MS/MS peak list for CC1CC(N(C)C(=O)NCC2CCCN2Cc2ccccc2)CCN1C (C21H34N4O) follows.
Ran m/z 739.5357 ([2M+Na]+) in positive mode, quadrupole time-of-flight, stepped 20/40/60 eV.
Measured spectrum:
381.2621 999
239.1164 149
165.1376 43
Ion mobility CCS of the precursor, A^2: 269.5
